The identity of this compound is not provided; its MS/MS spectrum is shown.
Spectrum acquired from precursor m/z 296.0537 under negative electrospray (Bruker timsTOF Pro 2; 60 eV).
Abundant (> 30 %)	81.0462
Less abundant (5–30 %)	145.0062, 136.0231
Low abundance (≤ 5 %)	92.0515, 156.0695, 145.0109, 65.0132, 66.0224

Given [M-H]-, one obtains M = 296.0537 + 1.0073 = 297.0610 Da.
Filtering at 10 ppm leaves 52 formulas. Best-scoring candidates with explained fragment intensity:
C12H15N3O2S2 +1.4 ppm, 100%
C9H16FN3O3S2 -2.5 ppm, 100%
C7H10F3N7OS -3.3 ppm, 100%
C9H8FN7O4 -4.1 ppm, 100%
C8H15N3O7S -7.1 ppm, 100%
C12H15N3O2S2 and C9H8FN7O4 explain the fragments about equally well. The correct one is C12H15N3O2S2 (+1.4 ppm, RDBE 7).
Fragment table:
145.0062 C4H5N2O2S-, loss of C8H9NS
136.0231 C7H6NS-, loss of C5H8N2O2S
92.0515 C6H6N-, loss of C6H8N2O2S2
81.0462 C4H5N2-, loss of C8H9NO2S2
Which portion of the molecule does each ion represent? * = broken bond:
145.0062 *S(=O)(=O)c1cnn(C)c1
136.0231 *Nc1ccccc1CS*
92.0515 *Nc1ccccc1*
81.0462 *c1cnn(C)c1
Candidate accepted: CSCc1ccccc1NS(=O)(=O)c1cnn(C)c1, C12H15N3O2S2.
